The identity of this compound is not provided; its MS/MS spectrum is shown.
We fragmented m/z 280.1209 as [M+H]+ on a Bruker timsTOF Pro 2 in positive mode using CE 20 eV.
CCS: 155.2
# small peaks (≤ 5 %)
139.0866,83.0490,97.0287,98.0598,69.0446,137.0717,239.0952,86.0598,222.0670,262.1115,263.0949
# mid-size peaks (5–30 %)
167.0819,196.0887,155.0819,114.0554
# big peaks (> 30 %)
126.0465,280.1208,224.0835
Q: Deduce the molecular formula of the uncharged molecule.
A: C12H14FN5O2
Q: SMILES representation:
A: Cc1noc(C2OCCC2CNc2ncc(F)cn2)n1
Q: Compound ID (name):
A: 5-fluoro-N-{[(2S,3S)-2-(3-methyl-1,2,4-oxadiazol-5-yl)oxolan-3-yl]methyl}pyrimidin-2-amine
